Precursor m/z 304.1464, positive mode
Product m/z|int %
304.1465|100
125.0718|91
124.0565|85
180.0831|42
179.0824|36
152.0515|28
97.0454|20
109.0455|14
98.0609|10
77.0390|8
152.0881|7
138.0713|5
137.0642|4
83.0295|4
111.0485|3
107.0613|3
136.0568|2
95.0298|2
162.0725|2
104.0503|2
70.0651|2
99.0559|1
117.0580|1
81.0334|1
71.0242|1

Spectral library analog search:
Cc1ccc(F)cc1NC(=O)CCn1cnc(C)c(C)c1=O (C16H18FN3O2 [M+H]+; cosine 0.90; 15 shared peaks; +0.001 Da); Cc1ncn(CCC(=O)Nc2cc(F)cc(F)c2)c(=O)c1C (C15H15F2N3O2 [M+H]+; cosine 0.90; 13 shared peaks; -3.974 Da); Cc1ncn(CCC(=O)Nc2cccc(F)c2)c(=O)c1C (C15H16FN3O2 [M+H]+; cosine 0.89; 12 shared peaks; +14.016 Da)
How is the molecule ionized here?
[M+H]+
Monoisotopic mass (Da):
303.1383
Deduce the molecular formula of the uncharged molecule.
C16H18FN3O2
What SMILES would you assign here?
Cc1ccc(NC(=O)CCn2cnc(C)c(C)c2=O)cc1F
Instrument:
Bruker timsTOF Pro 2
Energy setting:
stepped 20/40/60 eV
Collision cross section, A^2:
176.6
